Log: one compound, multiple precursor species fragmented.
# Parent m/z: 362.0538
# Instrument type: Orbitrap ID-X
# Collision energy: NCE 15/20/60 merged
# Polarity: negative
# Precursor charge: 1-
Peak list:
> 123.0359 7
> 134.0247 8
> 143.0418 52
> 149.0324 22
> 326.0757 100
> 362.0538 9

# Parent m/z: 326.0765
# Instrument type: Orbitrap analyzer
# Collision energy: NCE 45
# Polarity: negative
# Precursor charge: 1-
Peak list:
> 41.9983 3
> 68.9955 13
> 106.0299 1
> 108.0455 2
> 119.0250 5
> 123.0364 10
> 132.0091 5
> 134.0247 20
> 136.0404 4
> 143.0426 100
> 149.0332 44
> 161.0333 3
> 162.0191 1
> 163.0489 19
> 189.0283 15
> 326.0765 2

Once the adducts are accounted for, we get 327.0844 from 362.0538 as [M+Cl]-; 327.0838 from 326.0765 as [M-H]-.
formula	C14H12F3N3O3
fragments	from the [M+Cl]- precursor, 326.0757 C14H11F3N3O3-, 149.0324 C5H4F3N2-, 143.0418 C6H5F2N2-, 134.0247 C7H4NO2-, 123.0359 C6H4FN2-
smiles	Cc1cc(C(F)(F)F)nn1CC(=O)Nc1ccc2c(c1)OCO2
